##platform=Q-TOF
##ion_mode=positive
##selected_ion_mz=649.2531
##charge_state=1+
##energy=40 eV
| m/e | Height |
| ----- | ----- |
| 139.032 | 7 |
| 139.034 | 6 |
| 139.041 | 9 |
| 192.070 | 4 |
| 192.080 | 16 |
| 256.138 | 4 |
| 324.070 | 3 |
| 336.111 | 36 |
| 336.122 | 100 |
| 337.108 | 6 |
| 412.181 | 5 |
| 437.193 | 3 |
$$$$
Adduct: [2M+Na]+
Formula: C18H19NO4
Fragments: 192.080 C14H10N+
Groups: carboxylic acid; amide; benzene ring
Smiles: O=C(O)C(Cc1cccc2ccccc12)NC(=O)C1CCCO1
Name: 3-(naphthalen-1-yl)-2-{[(2S)-oxolan-2-yl]formamido}propanoic acid
